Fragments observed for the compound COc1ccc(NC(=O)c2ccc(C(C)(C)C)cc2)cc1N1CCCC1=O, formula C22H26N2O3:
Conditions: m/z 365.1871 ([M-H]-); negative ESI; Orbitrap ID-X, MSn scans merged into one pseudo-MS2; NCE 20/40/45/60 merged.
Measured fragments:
"Ion m/z","Relative intensity"
"365.186","551"
"350.163","999"
"293.130","49"
"217.062","817"
"149.036","33"
"148.028","291"
"69.035","58"
"41.998","55"
